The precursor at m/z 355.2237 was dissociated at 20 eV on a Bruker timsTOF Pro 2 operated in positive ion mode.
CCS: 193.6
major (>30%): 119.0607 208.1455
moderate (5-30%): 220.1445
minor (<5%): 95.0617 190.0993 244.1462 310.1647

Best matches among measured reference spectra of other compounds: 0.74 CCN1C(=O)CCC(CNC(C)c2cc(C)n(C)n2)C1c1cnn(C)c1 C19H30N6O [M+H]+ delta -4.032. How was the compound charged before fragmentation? [M+H]+. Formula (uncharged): C19H26N6O. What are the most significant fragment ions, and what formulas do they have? 220.1445 C12H18N3O+; 208.1455 C11H18N3O+; 190.0993 C10H12N3O+; 119.0607 C7H7N2+. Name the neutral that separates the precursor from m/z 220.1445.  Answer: C7H9N3. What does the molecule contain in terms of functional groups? lactam, secondary amine, nitrile, pyrazole. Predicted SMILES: N(Cc1cc(C#N)n(C)c1)CC1CCC(=O)N(CC)C1c1cnn(C)c1.
